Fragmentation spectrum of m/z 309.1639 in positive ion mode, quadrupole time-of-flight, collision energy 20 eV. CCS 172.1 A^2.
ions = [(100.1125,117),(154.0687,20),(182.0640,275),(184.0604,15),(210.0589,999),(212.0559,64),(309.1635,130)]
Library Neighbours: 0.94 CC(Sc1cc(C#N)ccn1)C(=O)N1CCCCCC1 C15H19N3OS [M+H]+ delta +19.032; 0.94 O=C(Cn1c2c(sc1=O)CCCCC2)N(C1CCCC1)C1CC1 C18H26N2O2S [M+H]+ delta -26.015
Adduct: [M+H]+
Formula: C16H24N2O2S
Precursor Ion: C16H25N2O2S+
Fragments: 210.0589 C10H12NO2S+, 182.0640 C9H12NOS+, 100.1125 C6H14N+
Smiles: O=C(Cn1c2c(sc1=O)CCCCC2)N1CCCCCC1
